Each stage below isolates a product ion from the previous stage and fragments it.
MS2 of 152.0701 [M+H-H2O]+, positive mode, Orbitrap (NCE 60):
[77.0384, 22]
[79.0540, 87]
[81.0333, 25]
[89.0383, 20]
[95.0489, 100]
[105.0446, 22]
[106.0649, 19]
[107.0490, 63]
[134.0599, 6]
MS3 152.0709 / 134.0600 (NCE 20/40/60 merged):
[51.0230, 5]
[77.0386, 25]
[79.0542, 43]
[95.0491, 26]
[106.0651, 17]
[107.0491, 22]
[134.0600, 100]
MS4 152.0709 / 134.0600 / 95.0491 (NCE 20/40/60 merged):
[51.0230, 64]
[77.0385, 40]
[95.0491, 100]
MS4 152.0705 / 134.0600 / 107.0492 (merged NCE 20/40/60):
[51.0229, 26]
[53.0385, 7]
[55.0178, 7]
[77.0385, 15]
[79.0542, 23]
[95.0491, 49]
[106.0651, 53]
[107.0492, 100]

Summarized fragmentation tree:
C8H10NO2+, minus H2O gives C8H8NO+, minus C2HN gives C6H7O+
C8H10NO2+, minus H2O gives C8H8NO+, minus CHN gives C7H7O+
1. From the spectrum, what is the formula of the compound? C8H11NO3
2. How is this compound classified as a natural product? Alkaloids > Tyrosine alkaloids > Phenylethylamines
3. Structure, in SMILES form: NCC(O)c1ccc(O)c(O)c1
4. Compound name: norepinephrine
5. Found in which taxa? Vicia faba, Portulaca oleracea, Homo sapiens, Portulaca grandiflora
